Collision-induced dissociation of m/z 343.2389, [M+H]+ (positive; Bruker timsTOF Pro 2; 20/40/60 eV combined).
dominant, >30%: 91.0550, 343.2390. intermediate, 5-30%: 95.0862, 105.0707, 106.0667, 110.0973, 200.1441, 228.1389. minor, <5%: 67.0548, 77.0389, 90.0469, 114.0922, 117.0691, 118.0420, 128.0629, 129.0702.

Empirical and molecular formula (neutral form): C21H30N2O2
SMILES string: CC1CN(Cc2ccc(C(=O)NC(C3CC3)C3CC3)cc2)CC(C)O1
Compound: N-(dicyclopropylmethyl)-4-[(2,6-dimethylmorpholin-4-yl)methyl]benzamide
